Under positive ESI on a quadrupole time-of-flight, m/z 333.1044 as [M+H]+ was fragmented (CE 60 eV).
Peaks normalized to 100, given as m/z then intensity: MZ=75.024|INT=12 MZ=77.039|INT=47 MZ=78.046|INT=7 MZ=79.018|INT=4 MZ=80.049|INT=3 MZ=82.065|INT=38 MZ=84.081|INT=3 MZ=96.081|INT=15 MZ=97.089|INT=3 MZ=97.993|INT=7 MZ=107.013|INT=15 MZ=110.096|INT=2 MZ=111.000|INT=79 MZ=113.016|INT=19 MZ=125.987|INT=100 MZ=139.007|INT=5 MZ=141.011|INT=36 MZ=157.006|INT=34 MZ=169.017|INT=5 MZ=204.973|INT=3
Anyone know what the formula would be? C14H21ClN2O3S
What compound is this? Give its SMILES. CNCC1CCCN(S(=O)(=O)c2ccc(OC)c(Cl)c2)C1
